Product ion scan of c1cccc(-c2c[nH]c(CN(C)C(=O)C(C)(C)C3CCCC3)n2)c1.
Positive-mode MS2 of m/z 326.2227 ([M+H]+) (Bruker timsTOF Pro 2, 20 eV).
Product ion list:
69.0701 2 C5H9+
111.1173 22 C8H15+
157.0768 100 C10H9N2+
170.1546 26 C10H20NO+
188.1190 3 C11H14N3+
326.2235 25 C20H28N3O+
